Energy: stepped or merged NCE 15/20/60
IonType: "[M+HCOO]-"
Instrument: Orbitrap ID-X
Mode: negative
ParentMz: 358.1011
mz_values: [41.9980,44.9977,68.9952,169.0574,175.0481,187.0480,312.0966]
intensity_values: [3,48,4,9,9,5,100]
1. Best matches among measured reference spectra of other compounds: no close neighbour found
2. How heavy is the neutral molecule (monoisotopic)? 313.1038
3. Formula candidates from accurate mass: C17H13F2N3O (+0.7 ppm), C14H14F3N3O2 (-2.9 ppm), C9H20N3O7P (-3.2 ppm); 23 CHNOPSFCl formulas within 5 ppm
4. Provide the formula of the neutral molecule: C14H14F3N3O2
5. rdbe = 8
6. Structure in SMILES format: O=C(Cn1nc(C(F)(F)F)cc1C1CC1)NCc1ccco1
